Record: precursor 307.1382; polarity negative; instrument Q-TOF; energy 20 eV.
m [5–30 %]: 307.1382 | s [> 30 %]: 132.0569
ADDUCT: [M-H]-
FORMULA: C15H18F2N4O
FRAGMENTS: 132.0569 C7H6N3-
RDBE: 8
SMILES: O=C(NCCC1CCC(F)(F)C1)Nc1ccc2nccn2c1
